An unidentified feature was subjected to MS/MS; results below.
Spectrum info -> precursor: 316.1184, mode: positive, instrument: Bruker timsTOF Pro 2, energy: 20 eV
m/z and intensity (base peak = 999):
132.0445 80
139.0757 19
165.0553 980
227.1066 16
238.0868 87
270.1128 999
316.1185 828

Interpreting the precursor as [M+H]+ gives M = 316.1184 - 1.0073, i.e. 315.1111 Da.
Accurate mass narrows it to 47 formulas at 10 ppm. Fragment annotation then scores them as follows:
C10H17N7O3S -0.7 ppm, 100%
C17H17NO5 +1.4 ppm, 100%
C14H18FNO6 -2.2 ppm, 100%
Result: C17H17NO5 (+1.4 ppm, RDBE 10). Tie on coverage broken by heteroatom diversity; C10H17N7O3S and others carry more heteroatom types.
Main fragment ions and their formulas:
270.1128 C16H16NO3+, loss of formic acid (or H2O + CO) (CH2O2)
238.0868 C15H12NO2+, loss of C2H6O3
165.0553 C9H9O3+, loss of C8H9NO2
132.0445 C8H6NO+, loss of C9H12O4
Fragment-to-structure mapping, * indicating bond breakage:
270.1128 *Cc1cccc(NC(=O)c2ccc(OC)cc2OC)c1
165.0553 *C(=O)c1ccc(OC)cc1OC
Pretty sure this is COc1ccc(C(=O)Nc2cccc(CC(=O)O)c2)c(OC)c1 - formula checks out as C17H17NO5.
